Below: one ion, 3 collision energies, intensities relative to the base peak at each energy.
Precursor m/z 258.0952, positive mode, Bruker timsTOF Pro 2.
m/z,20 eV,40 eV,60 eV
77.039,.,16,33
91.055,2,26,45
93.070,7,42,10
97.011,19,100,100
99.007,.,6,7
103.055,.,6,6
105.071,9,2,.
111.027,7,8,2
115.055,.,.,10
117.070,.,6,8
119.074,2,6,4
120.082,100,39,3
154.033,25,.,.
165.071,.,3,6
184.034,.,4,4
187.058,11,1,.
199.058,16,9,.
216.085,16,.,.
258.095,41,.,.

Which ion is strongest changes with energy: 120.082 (C8H10N+) at the low end, 97.011 (C5H5S+) at the high end.
Which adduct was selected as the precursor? [M+H-CH3OH]+. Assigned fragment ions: 216.085 C13H14NS+; 154.033 C7H8NOS+; 120.082 C8H10N+; 97.011 C5H5S+; 93.070 C7H9+; 91.055 C7H7+; 77.039 C6H5+. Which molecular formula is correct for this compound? C16H19NO2S. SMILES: COCc1ccc(CNC(=O)CCc2cccs2)cc1. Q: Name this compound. N-{[4-(methoxymethyl)phenyl]methyl}-3-(thiophen-2-yl)propanamide.
